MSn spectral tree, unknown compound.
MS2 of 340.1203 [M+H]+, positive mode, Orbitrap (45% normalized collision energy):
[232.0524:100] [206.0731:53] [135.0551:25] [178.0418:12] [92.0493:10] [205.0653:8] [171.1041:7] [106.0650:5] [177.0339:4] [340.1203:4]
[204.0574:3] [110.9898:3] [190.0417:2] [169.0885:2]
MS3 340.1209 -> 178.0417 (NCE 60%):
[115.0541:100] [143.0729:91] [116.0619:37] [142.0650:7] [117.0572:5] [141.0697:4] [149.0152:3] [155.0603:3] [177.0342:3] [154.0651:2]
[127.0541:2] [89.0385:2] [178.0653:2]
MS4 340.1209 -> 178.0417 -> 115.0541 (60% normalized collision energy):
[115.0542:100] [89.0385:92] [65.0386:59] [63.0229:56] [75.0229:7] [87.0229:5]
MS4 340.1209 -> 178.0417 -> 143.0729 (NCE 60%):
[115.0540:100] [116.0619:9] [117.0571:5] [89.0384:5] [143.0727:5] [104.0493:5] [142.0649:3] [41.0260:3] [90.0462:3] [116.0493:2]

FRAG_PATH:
C19H19ClN3O+ -(C9H10N2O)-> C10H9ClN+ -(Cl)-> C10H9N+
{"formula": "C19H18ClN3O", "smiles": "CCn1cc(-c2ccc(Cl)cc2)cc1C(=O)NCc1cccnc1", "name": "4-(4-CHLOROPHENYL)-1-ETHYL-N-[(PYRIDIN-3-YL)METHYL]-1H-PYRROLE-2-CARBOXAMIDE"}
